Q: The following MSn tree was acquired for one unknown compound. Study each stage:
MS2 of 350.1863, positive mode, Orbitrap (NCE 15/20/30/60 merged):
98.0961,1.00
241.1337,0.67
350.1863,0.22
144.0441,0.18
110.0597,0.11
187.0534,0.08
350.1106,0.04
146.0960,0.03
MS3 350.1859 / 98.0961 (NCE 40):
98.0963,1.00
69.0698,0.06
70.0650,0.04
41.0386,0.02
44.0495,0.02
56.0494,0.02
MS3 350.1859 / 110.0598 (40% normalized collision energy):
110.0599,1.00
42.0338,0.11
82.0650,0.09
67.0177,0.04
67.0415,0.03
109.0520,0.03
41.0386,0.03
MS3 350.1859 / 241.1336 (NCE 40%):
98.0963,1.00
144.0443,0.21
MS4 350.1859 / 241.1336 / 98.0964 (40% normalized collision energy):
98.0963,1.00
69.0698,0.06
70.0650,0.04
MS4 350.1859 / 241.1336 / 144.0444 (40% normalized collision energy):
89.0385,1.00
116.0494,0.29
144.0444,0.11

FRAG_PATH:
C21H24N3O2+, minus C15H12N2O2 gives C6H12N+
C21H24N3O2+, minus C15H16N2O gives C6H8NO+
C21H24N3O2+, minus C6H7NO gives C15H17N2O+, minus C9H5NO gives C6H12N+
C21H24N3O2+, minus C6H7NO gives C15H17N2O+, minus C6H11N gives C9H6NO+
1. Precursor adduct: [M+H]+
2. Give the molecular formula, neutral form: C21H23N3O2
3. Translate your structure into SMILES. Cc1cc(OCC2CCN(C(=O)c3cc4ccccc4[nH]3)CC2)ccn1
